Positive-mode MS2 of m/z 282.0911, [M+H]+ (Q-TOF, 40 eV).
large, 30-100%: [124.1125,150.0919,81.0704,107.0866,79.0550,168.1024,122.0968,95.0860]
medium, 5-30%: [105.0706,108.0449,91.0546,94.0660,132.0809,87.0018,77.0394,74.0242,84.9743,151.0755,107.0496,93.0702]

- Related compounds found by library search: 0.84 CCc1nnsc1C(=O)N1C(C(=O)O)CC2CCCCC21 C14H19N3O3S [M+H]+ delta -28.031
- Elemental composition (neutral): C12H15N3O3S
- Report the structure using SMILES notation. O=C(O)C1CC2CCCCC2N1C(=O)c1cnns1
